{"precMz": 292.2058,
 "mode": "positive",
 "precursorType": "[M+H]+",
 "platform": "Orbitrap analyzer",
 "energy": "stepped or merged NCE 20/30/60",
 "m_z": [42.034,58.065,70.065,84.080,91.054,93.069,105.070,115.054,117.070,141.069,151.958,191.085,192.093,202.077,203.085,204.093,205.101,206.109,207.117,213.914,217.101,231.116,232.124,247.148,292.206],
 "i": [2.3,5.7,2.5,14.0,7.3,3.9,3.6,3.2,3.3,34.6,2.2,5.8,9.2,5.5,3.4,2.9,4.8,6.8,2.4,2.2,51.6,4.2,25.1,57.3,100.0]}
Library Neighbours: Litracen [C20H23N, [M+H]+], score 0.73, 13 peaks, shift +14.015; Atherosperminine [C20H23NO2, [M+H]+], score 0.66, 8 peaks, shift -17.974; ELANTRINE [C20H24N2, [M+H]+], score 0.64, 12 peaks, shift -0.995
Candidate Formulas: C21H25N (-0.6 ppm), C11H23F2N7 (+0.8 ppm), C13H29N3O2S (+1.6 ppm), C18H26FNO (-4.5 ppm)
Formula: C21H25N
Fragments: 247.148 C19H19+; 232.124 C18H16+; 217.101 C17H13+; 141.069 C11H9+; 84.080 C5H10N+
Class: Benzenoids > Anthracenes
Groups: tertiary amine; benzene ring
Name: Melitracen
Smiles: CN(C)CCC=C1c2ccccc2C(C)(C)c2ccccc21
